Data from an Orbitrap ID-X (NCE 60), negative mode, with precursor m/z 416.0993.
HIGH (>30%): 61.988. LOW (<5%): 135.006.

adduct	[M+Cl]-
candidate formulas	C18H18F3N3O3 (-0.3 ppm), C10H20ClF4N7O2 (-1.1 ppm), C15H25ClFN3O3S (+2.6 ppm), C14H25FN3O4PS (+3.0 ppm); 61 CHNOPSFCl formulas within 5 ppm
formula	C18H18F3N3O3
groups	amide, urea, benzene ring, piperazine, furan, trifluoromethyl
smiles	Cc1ccc(NC(=O)N2CCN(C(=O)c3ccoc3C(F)(F)F)CC2)cc1
